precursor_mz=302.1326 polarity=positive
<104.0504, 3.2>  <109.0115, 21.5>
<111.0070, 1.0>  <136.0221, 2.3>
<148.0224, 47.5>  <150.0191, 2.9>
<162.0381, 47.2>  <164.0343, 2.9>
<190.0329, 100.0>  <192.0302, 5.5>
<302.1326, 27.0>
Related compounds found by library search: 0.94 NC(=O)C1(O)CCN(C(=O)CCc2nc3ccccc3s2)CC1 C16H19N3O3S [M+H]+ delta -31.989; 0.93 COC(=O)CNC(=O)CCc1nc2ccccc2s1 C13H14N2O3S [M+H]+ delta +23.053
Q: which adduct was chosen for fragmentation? [M+H]+
Mass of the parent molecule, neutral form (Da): 301.1249
Formulas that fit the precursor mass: C16H19N3OS (+1.5 ppm), C21H16FN (-4.5 ppm), C8H15F4N7O (-7.0 ppm), C12H25ClFNO2S (-8.4 ppm), C13H23N3OS2 (-9.7 ppm); 33 CHNOPSFCl formulas within 10 ppm
Suggest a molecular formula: C16H19N3OS
Fragmentation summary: 190.0329 C10H8NOS+; 162.0381 C9H8NS+; 148.0224 C8H6NS+
Neutral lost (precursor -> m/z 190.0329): C6H12N2
Structural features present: amide, nitrile, benzene ring, thiazole
Translate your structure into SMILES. CC(C)N(CCC#N)C(=O)CCc1nc2ccccc2s1
Instrument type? Bruker timsTOF Pro 2
Which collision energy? stepped 20/40/60 eV
Collision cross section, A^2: 166.4
